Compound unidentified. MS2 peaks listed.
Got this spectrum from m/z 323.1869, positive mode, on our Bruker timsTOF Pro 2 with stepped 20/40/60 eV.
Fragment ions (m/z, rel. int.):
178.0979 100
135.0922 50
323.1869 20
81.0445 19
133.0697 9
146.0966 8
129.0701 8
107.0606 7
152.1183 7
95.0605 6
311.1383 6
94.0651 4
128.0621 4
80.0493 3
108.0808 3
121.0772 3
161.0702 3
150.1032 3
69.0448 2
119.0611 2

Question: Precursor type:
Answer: [M+H]+
Question: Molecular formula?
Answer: C19H22N4O
Question: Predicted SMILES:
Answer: O=C(NC1C2Cc3ccccc3C21)N1CCC(c2ccn[nH]2)CC1
